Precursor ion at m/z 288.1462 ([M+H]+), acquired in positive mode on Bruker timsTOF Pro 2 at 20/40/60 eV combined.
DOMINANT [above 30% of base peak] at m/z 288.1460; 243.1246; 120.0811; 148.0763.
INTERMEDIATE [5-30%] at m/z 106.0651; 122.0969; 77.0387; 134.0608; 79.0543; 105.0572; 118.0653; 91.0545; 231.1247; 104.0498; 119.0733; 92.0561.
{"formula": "C14H17N5O2", "smiles": "CN(C)c1cccc(C(=O)Nc2cnn(CC(N)=O)c2)c1", "name": "N-[1-(carbamoylmethyl)-1H-pyrazol-4-yl]-3-(dimethylamino)benzamide"}
